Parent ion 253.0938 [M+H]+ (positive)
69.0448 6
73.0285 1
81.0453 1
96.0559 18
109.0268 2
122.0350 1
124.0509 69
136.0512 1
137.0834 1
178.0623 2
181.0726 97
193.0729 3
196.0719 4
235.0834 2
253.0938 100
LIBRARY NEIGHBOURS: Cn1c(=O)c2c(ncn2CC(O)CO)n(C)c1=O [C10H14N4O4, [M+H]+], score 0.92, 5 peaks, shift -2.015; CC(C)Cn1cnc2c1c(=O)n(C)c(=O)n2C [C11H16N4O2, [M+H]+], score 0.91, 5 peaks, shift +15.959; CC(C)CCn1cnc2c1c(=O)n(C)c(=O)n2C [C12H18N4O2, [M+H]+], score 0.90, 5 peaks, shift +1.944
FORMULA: C10H12N4O4
PRECURSOR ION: C10H13N4O4+
FRAGMENTS: 181.0726 C7H9N4O2+
SMILES: c12ncn(CCC(=O)O)c1c(=O)n(C)c(=O)n2C
INSTRUMENT: Bruker timsTOF Pro 2
COLLISION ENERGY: stepped 20/40/60 eV
CCS: 153.4
